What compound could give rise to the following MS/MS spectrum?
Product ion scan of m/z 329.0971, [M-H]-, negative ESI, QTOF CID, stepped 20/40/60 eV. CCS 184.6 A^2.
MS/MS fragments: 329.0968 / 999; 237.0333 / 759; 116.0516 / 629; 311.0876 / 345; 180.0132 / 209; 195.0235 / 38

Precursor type [M-H]-; M(neutral) = 329.0971 + 1.0073 = 330.1044 Da.
Of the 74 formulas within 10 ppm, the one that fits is C17H18N2O3S (+1.7 ppm, RDBE 10).
Explaining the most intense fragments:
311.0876 C17H15N2O2S-, loss of water (H2O)
237.0333 C10H9N2O3S-, loss of toluene (C7H8)
195.0235 C8H7N2O2S-, loss of C9H10O
180.0132 C8H6NO2S-, loss of C9H11NO
116.0516 C8H6N-, loss of C9H11NO3S
Substructures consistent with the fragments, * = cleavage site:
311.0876 *C(CNS(=O)(=O)Cc1cccc(C#N)c1)Cc1ccccc1
237.0333 *C(O)CNS(=O)(=O)Cc1cccc(C#N)c1
195.0235 *NS(=O)(=O)Cc1cccc(C#N)c1
180.0132 *S(=O)(=O)Cc1cccc(C#N)c1
Taken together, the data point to N#Cc1cccc(CS(=O)(=O)NCC(O)Cc2ccccc2)c1 (C17H18N2O3S).
